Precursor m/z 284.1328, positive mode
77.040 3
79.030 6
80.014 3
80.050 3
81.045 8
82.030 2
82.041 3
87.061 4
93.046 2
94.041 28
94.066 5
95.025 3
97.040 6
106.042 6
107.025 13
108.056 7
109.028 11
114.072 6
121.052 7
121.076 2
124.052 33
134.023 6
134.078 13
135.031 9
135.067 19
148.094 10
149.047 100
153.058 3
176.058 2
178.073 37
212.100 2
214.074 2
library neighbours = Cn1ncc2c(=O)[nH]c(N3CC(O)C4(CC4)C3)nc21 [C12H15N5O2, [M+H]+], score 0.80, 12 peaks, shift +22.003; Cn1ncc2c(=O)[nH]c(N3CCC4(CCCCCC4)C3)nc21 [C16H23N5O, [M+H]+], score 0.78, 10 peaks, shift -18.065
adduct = [M+H]+
neutral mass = 283.1245
formula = C12H15F2N5O
fragments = 178.073 C7H8N5O+; 149.047 C6H5N4O+; 135.031 C5H3N4O+; 134.078 C6H10F2N+; 114.072 C6H9FN+
rdbe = 7
groups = piperidine; pyrazole; pyrimidine
smiles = c1(N2CCC(F)(F)C(C)C2)nc2c(cnn2C)c(=O)[nH]1
instrument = Bruker timsTOF Pro 2
collision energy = 60 eV
ccs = 164.9
